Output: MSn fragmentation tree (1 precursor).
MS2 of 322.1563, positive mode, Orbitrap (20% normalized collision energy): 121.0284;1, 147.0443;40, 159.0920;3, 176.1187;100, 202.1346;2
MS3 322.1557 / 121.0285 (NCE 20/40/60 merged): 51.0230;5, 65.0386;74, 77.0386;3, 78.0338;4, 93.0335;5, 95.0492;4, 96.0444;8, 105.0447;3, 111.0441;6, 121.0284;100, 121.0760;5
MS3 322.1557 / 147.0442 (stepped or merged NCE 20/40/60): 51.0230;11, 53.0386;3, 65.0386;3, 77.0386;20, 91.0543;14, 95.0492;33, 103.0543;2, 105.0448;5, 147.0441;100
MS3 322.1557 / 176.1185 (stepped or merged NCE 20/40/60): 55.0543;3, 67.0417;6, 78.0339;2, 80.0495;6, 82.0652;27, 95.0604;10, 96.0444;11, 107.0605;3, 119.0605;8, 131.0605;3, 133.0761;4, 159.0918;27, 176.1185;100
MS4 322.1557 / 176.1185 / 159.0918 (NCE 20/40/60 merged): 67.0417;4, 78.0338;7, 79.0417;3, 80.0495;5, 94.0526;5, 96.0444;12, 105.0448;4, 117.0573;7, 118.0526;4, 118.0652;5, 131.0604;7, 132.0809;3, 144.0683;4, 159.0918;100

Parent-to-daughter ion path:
C19H20N3O2+, minus C12H15N3 gives C7H5O2+
C19H20N3O2+, minus C10H13N3 gives C9H7O2+
C19H20N3O2+, minus C9H6O2 gives C10H14N3+, minus H3N gives C10H11N2+
{"adduct": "[M+H]+", "formula": "C19H19N3O2", "smiles": "O=C(C=CN1CC2CC1CN2c1ccccn1)c1ccccc1O"}
